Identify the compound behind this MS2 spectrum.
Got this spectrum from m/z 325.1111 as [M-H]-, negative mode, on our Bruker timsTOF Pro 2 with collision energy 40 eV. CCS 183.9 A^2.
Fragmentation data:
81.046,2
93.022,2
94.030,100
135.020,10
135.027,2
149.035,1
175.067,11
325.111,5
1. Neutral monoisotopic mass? 326.1179
2. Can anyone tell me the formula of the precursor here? C17H14FN4O2-
3. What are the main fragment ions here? 175.067 C10H8FN2-; 135.020 C6H3N2O2-; 94.030 C5H4NO-
4. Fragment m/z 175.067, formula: C10H8FN2-
5. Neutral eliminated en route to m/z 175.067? C7H6N2O2
6. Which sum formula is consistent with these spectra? C17H15FN4O2
7. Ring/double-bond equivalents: 12
8. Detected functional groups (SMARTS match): amide; phenol; benzene ring; pyridine; imidazole; aryl fluoride
9. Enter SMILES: Cc1nccn1-c1ccc(F)cc1CNC(=O)c1ccc(O)nc1
